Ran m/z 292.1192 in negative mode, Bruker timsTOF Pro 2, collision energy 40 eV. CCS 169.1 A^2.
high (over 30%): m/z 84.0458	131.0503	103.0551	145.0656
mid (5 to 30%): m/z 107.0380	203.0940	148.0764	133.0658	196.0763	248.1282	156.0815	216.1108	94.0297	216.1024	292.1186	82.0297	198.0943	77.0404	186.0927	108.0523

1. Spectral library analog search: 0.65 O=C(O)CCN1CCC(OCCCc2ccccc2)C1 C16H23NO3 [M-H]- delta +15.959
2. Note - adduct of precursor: [M-H]-
3. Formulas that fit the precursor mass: C15H19NO5 (+0.5 ppm), C16H23NS2 (-2.4 ppm), C8H17ClFN9 (-5.0 ppm); 23 CHNOPSFCl formulas within 10 ppm
4. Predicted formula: C15H19NO5
5. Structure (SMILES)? COC1COCC1NC(=O)CCc1ccc(C(=O)O)cc1
6. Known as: rac-4-(2-{[(3R,4R)-4-methoxyoxolan-3-yl]carbamoyl}ethyl)benzoic acid
